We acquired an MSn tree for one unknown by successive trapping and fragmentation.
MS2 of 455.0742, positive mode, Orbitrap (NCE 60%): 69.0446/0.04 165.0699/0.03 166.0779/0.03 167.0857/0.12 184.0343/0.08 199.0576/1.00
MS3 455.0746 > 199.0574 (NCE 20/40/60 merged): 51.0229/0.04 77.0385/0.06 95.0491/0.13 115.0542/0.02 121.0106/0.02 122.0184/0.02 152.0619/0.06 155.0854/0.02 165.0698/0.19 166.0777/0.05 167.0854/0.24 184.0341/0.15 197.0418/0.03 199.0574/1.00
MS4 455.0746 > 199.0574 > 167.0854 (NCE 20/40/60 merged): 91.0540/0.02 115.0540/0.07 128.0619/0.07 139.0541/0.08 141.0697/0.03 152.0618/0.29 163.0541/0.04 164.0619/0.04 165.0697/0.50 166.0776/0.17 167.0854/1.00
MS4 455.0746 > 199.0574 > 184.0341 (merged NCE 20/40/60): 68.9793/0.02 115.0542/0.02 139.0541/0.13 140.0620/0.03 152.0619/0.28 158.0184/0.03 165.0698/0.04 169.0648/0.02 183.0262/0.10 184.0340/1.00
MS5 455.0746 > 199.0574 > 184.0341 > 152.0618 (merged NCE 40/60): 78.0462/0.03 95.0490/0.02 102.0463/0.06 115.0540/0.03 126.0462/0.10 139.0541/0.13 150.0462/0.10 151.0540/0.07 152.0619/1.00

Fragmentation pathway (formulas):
C24H21Cl2N2OS+ -(C11H10Cl2N2O)-> C13H11S+ -(S)-> C13H11+
C24H21Cl2N2OS+ -(C11H10Cl2N2O)-> C13H11S+ -(CH3)-> C12H8S+ -(S)-> C12H8+
1. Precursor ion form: [M+H]+
2. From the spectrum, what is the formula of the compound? C24H20Cl2N2OS
3. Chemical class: Organosulfur compounds > Thioethers > Aryl thioethers
4. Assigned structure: Clc1ccc(C(Cn2ccnc2)OCc2ccc(Sc3ccccc3)cc2)c(Cl)c1
5. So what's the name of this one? Fenticonazole
